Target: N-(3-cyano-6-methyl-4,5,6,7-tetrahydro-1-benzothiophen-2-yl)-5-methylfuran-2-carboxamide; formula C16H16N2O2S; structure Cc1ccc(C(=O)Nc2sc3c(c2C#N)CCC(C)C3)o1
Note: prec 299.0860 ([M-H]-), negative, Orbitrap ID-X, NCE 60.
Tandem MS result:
41.0028:13 41.9980:12 81.0339:100 107.0131:10 148.0092:26 149.0171:30 149.0300:12 163.0455:9 164.0531:93 174.9963:27 176.0036:11 176.0530:64 189.0482:25 190.0561:87 257.0380:68 299.0852:23
